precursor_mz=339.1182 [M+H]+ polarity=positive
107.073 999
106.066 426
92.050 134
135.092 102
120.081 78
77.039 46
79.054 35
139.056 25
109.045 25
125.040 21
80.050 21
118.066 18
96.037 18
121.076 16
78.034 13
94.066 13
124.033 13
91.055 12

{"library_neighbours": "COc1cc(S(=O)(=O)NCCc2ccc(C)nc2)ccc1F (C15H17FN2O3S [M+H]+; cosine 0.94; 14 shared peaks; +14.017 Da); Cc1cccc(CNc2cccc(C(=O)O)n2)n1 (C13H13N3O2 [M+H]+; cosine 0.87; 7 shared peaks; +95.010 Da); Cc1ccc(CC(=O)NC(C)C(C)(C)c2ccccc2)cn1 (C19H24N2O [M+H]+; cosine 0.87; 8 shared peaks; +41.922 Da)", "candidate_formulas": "C16H19FN2O3S (+2.6 ppm), C11H20ClFN6OS (+5.1 ppm), C9H16F2N8O2S (+7.2 ppm), C13H23FN2O3S2 (-7.4 ppm), C15H27ClO2S2 (-9.4 ppm); 80 CHNOPSFCl formulas within 10 ppm", "formula": "C16H19FN2O3S", "precursor_ion": "C16H20FN2O3S+", "diagnostic_ions": "109.045 = fluorobenzyl; 77.039 = phenyl", "groups": "methoxy, sulfonamide, benzene ring, pyridine, aryl fluoride", "smiles": "COc1ccc(S(=O)(=O)NCCc2ccc(C)nc2)c(C)c1F", "name": "3-fluoro-4-methoxy-2-methyl-N-[2-(6-methylpyridin-3-yl)ethyl]benzene-1-sulfonamide", "instrument": "Bruker timsTOF Pro 2", "collision_energy": "60 eV", "ccs": "177.7"}
